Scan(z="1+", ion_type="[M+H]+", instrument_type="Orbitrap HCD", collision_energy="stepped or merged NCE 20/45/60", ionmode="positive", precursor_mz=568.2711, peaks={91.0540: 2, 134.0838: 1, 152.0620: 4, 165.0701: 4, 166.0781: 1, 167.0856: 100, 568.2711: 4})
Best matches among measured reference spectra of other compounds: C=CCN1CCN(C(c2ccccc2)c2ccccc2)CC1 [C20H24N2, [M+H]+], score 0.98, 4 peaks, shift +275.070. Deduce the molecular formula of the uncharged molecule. C36H33N5O2. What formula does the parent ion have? C36H34N5O2+. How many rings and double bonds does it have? 23. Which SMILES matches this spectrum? c1nc2c(NC(CO)Cc3ccccc3)nc(Oc3ccc4c(c3)CCC4)nc2n1Cc1ccc(-c2ccccc2)cc1. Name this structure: QS11.
